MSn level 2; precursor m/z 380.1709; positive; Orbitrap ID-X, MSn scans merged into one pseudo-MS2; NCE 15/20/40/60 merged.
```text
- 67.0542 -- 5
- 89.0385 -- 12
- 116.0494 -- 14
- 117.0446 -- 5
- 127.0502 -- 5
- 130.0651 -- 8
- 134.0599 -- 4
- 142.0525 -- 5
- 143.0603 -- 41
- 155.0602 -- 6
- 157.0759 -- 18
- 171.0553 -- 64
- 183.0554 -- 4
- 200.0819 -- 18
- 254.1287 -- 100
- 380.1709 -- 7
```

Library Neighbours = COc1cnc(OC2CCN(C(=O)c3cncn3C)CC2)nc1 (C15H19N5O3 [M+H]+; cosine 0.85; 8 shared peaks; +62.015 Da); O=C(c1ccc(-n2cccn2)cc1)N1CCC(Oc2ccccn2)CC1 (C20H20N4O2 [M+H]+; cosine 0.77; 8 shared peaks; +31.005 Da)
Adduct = [M+H]+
Neutral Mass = 379.1644
Formula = C20H21N5O3
Name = 5-methoxy-2-({1-[3-(1H-pyrazol-1-yl)benzoyl]piperidin-4-yl}oxy)pyrimidine
Smiles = COc1cnc(OC2CCN(C(=O)c3cccc(-n4cccn4)c3)CC2)nc1
